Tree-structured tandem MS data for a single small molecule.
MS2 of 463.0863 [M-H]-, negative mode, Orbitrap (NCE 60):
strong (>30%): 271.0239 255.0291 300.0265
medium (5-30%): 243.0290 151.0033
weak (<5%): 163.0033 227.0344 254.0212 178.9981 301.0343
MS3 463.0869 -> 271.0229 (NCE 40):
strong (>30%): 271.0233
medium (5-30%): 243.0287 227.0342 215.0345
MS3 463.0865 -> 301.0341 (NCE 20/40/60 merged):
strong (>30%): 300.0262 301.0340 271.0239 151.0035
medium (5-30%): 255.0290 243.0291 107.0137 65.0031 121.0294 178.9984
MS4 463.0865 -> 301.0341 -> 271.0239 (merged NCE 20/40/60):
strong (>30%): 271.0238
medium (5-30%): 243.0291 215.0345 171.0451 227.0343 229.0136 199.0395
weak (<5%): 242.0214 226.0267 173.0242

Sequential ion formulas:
C21H19O12- -(C7H12O6)-> C14H7O6-
C21H19O12- -(C6H10O5)-> C15H9O7- -(CH2O)-> C14H7O6-
Formula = C21H20O12
Class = Flavonoid glycosides
Np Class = Shikimates and Phenylpropanoids > Flavonoids > Flavonols
Smiles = O=c1c(OC2OC(CO)C(O)C(O)C2O)c(-c2ccc(O)c(O)c2)oc2cc(O)cc(O)c12
